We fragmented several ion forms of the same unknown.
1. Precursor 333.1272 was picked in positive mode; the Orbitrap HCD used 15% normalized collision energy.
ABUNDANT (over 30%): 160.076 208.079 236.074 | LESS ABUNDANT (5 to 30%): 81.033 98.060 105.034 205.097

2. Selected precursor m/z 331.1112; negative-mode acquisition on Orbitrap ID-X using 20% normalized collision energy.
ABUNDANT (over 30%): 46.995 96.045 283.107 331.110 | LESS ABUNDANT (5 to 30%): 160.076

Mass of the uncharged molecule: 332.1199 from 333.1272 as [M+H]+, 332.1185 from 331.1112 as [M-H]-.
{"formula": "C17H20N2O3S", "fragments": "from the [M+H]+ precursor, 236.074 C12H14NO2S+; 208.079 C11H14NOS+; 205.097 C11H13N2O2+; 160.076 C10H10NO+; 81.033 C5H5O+", "smiles": "CSCCC(NC(=O)c1ccccc1)C(=O)NCc1ccco1"}
